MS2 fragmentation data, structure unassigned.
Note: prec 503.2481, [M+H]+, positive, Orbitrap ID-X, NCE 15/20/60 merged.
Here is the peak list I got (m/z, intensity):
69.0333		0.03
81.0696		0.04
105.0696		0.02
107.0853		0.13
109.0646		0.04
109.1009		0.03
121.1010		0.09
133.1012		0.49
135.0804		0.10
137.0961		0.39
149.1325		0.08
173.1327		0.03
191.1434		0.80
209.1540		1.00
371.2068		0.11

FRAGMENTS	209.1540 C13H21O2+, 191.1434 C13H19O+, 137.0961 C9H13O+, 133.1012 C10H13+, 107.0853 C8H11+
FORMULA	C24H38O11
RDBE	6
CLASS	Fatty Acyls / Fatty acyl glycosides
NP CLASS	Terpenoids; Apocarotenoids; Megastigmanes
GROUPS	ketone; alcohol; glycoside
SMILES	CC1=CC(=O)CC(C)(C)C1C=CC(C)OC1OC(COC2OCC(O)C(O)C2O)C(O)C(O)C1O
NAME	Eriojaposide A
